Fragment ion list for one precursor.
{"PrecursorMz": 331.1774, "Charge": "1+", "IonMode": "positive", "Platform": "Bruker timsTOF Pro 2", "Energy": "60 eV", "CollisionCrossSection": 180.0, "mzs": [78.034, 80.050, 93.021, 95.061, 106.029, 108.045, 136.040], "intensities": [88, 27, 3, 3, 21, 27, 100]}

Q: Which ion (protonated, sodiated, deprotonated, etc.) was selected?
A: [M+H]+
Q: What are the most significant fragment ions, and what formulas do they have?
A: 136.040 C7H6NO2+; 108.045 C6H6NO+; 106.029 C6H4NO+; 80.050 C5H6N+; 78.034 C5H4N+
Q: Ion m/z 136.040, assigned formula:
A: C7H6NO2+
Q: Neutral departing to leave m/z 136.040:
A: C10H17N3O
Q: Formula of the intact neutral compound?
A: C17H22N4O3
Q: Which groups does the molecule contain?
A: amide, methoxy, pyridine, pyrrolidine, pyrazole
Q: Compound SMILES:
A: COCC1CN(C(=O)c2cccnc2OC)CC1c1cnn(C)c1
Q: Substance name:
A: 2-methoxy-3-[(3S,4R)-3-(methoxymethyl)-4-(1-methyl-1H-pyrazol-4-yl)pyrrolidine-1-carbonyl]pyridine
